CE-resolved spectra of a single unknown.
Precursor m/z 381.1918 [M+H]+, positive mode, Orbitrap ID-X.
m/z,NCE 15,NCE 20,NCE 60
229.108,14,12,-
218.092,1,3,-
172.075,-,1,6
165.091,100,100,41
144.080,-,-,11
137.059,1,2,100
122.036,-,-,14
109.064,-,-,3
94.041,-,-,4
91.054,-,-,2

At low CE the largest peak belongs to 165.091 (C10H13O2+); by high CE, 137.059 (C8H9O2+) is largest.
fragments	229.108 C12H13N4O+; 165.091 C10H13O2+; 144.080 C10H10N+; 137.059 C8H9O2+
formula	C21H24N4O3
smiles	CCOc1cc(CNC(=O)c2cn(-c3ccc(C)c(C)c3)nn2)ccc1OC
